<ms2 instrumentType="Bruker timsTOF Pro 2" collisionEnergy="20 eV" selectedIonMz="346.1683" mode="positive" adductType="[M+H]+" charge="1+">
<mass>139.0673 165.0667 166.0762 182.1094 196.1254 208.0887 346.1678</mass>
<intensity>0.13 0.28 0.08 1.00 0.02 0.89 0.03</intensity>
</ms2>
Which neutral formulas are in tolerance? C11H28ClN5O3S (+2.6 ppm), C17H20FN5O2 (+2.7 ppm), C9H24FN7O4S (+4.6 ppm), C14H30ClFNO3P (-7.4 ppm), C12H29ClN3O4P (+7.5 ppm); 49 CHNOPSFCl formulas within 10 ppm. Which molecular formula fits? C17H20FN5O2. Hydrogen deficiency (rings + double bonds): 10. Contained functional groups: methoxy; urea; pyridine; piperazine; aryl fluoride. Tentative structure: COc1ncc(C)cc1NC(=O)N1CCN(c2ncccc2F)CC1.
